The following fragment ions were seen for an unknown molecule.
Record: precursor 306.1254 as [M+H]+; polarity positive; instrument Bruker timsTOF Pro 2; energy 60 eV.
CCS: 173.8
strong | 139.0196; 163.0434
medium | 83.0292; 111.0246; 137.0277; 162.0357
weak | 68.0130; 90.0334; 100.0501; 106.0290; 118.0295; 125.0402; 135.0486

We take [M+H]+, so the intact neutral weighs 306.1254 - 1.0073 = 305.1181 Da.
Of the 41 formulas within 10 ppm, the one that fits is C15H16FN3O3 (+1.8 ppm, RDBE 9).
With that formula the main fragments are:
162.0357 C9H5FNO+, loss of C6H12N2O2
111.0246 C6H4FO+, loss of C9H13N3O2
83.0292 C5H4F+, loss of C10H13N3O3
Rough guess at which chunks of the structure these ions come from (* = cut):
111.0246 *c1ccc(O)cc1F
The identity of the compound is O=C(Cc1noc(-c2ccc(O)cc2F)n1)NC1CCCC1, formula C15H16FN3O3.
